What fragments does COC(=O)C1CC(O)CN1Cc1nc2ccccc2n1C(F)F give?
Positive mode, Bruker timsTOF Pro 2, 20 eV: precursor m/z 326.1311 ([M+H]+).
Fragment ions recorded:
158.082 (100, C7H12NO3+), 326.131 (42, C15H18F2N3O3+), 130.087 (6, C6H12NO2+), 266.110 (4, C13H14F2N3O+)
